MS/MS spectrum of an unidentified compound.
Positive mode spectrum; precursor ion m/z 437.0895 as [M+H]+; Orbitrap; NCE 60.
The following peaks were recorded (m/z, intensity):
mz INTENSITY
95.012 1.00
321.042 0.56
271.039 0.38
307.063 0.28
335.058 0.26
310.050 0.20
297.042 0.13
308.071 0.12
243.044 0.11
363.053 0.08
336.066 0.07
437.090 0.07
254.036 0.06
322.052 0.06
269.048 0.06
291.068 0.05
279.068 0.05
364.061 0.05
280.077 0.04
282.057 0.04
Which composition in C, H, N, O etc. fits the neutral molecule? C23H17ClN2O5
Substructures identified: ester; amide; methoxy; benzene ring; pyridine; furan; aryl chloride
Annotated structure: c1c(NC(=O)c2ccco2)ccc2nc(-c3cccc(Cl)c3)cc(OCC(=O)OC)c12
Give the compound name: METHYL 2-{[2-(3-CHLOROPHENYL)-6-(FURAN-2-AMIDO)QUINOLIN-4-YL]OXY}ACETATE
